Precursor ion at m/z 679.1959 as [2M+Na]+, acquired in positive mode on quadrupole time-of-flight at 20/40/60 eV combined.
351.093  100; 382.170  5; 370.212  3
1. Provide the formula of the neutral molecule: C15H15F3N2O3
